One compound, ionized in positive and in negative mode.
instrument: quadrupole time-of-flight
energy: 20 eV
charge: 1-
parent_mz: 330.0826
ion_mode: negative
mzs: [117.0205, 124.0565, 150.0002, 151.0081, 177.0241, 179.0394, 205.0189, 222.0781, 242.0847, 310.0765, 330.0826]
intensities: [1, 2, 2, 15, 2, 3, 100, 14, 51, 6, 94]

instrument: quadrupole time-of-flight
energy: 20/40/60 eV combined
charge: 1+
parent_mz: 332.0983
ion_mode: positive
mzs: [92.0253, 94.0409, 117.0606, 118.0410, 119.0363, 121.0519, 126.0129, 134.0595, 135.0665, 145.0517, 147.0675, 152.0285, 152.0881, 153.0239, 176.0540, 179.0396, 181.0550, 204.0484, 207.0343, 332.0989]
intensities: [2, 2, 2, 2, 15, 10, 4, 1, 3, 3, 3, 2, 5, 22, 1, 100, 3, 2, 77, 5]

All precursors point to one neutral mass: 331.0899 from 330.0826 as [M-H]-; 331.0910 from 332.0983 as [M+H]+.
{"formula": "C15H14FN5OS", "fragments": "from the [M-H]- precursor, 310.0765 C15H12N5OS-, 205.0189 C8H5N4OS-, 151.0081 C5H3N4S-", "smiles": "Cc1ccc(NC(=O)C(C)Sc2ncnc3[nH]cnc23)c(F)c1"}
